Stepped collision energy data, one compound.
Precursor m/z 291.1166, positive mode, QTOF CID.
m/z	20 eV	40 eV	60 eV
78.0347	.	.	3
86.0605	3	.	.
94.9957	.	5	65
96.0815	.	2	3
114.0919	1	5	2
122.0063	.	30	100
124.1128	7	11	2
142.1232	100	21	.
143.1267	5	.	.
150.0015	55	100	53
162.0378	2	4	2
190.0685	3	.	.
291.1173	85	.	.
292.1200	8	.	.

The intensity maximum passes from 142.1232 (C8H16NO+) at low energy to 122.0063 (C6H4NS+) at high energy.
- Selected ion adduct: [M+H]+
- Identify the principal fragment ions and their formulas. 150.0015 C7H4NOS+, 142.1232 C8H16NO+, 124.1128 C8H14N+, 122.0063 C6H4NS+
- Predicted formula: C15H18N2O2S
- Inferred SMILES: c12ccsc1cc(C(=O)N1CC(C)OC3(CCC3)C1)[nH]2
